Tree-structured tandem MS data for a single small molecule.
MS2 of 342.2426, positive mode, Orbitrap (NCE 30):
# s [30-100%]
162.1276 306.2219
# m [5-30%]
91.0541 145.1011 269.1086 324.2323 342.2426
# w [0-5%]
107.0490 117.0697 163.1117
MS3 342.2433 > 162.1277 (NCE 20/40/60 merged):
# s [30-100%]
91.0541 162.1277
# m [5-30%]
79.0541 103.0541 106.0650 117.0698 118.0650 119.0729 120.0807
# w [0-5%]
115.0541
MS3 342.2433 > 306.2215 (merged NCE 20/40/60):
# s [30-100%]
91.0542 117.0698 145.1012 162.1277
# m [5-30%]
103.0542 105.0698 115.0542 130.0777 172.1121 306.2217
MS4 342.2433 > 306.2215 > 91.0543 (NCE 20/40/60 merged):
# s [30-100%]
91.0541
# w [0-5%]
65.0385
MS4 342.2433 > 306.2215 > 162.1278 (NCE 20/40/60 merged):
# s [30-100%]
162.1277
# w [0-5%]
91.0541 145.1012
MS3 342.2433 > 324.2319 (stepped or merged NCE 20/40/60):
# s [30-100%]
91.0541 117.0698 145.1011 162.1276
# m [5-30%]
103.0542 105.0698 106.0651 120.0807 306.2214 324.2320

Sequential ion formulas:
C22H32NO2+ -(C11H16O2)-> C11H16N+
C22H32NO2+ -(H4O2)-> C22H28N+ -(C15H21N)-> C7H7+
C22H32NO2+ -(H4O2)-> C22H28N+ -(C11H12)-> C11H16N+
C22H32NO2+ -(H2O)-> C22H30NO+
{"adduct": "[M+H]+", "formula": "C22H31NO2", "smiles": "CCCC(NC(CCC)C(O)c1ccccc1)C(O)c1ccccc1"}
